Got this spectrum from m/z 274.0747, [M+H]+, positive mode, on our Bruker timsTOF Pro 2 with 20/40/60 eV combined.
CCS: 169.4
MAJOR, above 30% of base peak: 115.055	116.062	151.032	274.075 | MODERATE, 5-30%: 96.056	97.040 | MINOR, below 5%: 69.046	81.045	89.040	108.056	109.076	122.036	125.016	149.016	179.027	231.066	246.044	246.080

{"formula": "C14H12ClN3O", "smiles": "O=C(Nc1cnccn1)C1(c2cccc(Cl)c2)CC1"}
